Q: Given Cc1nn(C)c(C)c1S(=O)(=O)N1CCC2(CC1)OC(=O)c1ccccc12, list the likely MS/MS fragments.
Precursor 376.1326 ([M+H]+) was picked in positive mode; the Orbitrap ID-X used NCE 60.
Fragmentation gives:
42.034;3 (C2H4N+)|56.049;71 (C3H6N+)|109.076;11 (C6H9N2+)|110.084;17 (C6H10N2+)|111.092;3 (C6H11N2+)|125.071;14|128.062;3 (C10H8+)|129.070;13 (C10H9+)|137.082;4|141.070;10 (C11H9+)|157.065;28 (C11H9O+)|169.065;7 (C12H9O+)|173.038;100 (C6H9N2O2S+)|202.065;7 (C7H12N3O2S+)
